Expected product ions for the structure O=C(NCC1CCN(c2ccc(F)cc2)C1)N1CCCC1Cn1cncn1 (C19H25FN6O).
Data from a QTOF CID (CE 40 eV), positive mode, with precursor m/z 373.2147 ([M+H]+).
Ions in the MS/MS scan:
|Product m/z|rel. int. (%)|Annotation|
|---|---|---|
|84.0816|32|C5H10N+|
|100.0764|5|C5H10NO+|
|112.0764|6|C6H10NO+|
|124.0563|5|C7H7FN+|
|141.1028|6|C7H13N2O+|
|150.0719|4|C9H9FN+|
|153.1139|11|C7H13N4+|
|176.0875|61|C11H11FN+|
|178.1030|35|C11H13FN+|
|179.0932|2|C8H11N4O+|
|221.1089|100|C12H14FN2O+|
|304.1828|6|C17H23FN3O+|
